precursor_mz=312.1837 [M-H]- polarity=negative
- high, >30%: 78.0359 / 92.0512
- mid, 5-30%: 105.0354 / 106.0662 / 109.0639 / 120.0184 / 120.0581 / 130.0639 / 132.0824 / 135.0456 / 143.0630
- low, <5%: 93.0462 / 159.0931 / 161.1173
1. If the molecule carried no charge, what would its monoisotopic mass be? 313.1903
2. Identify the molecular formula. C17H23N5O
3. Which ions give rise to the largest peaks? 132.0824 C9H10N-; 92.0512 C6H6N-; 78.0359 C5H4N-
4. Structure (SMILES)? c1cc(C2CCN(C(=O)Nc3cc(CC)nn3C)CC2)ccn1
5. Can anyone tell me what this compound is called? N-(3-ethyl-1-methyl-1H-pyrazol-5-yl)-4-(pyridin-4-yl)piperidine-1-carboxamide
6. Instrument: Bruker timsTOF Pro 2
7. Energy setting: 60 eV
8. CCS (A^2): 186.4
